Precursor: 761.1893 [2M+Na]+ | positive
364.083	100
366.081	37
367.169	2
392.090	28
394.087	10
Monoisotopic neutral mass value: 369.0993. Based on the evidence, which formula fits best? C18H16ClN5O2. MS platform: Bruker timsTOF Pro 2. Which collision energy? 40 eV. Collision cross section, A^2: 259.6.
